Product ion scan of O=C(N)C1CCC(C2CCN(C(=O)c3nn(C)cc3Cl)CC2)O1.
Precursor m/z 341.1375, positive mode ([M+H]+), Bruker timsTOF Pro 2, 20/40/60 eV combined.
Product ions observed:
[143.001]=100(C5H4ClN2O+) [160.028]=4(C5H7ClN3O+) [164.108]=2(C10H14NO+) [172.028]=5(C6H7ClN3O+) [181.134]=3(C10H17N2O+) [296.117]=13(C14H19ClN3O2+) [341.139]=80(C15H22ClN4O3+)
